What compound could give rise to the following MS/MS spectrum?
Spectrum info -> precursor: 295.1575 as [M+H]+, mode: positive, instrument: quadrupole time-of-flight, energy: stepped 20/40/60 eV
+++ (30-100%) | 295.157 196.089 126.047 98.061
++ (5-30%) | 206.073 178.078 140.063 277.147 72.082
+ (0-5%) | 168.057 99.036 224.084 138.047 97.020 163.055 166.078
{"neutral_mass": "294.1492", "formula": "C14H19FN4O2", "groups": "amide, alcohol, aniline nitrogen, piperidine, pyrrolidine, pyrimidine, aryl fluoride", "smiles": "n1cc(F)cnc1N1CCCC(O)(C(=O)N2CCCC2)C1"}
